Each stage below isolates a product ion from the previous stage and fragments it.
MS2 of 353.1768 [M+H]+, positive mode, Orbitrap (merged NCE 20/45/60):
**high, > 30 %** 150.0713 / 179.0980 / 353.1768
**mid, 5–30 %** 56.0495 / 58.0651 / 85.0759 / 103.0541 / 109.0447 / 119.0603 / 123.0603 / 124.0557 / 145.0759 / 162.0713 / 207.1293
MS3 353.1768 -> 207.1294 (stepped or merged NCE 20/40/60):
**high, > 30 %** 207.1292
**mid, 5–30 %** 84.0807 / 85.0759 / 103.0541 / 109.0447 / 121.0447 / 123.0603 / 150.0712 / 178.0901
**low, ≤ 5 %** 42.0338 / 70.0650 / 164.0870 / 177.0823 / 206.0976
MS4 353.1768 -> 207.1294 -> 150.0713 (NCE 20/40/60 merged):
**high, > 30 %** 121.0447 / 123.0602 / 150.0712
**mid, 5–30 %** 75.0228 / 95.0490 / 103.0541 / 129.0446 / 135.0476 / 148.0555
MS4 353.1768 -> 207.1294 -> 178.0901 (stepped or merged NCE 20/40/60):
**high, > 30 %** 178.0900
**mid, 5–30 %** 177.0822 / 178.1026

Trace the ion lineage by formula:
C20H22FN4O+ -(C8H6N2O)-> C12H16FN2+ -(C3H7N)-> C9H9FN+
C20H22FN4O+ -(C8H6N2O)-> C12H16FN2+ -(C2H5)-> C10H11FN2+
Write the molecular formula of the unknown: C20H21FN4O. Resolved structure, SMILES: CC(C(=O)N1CCNC(c2cccc(F)c2)C1)n1cnc2ccccc21.
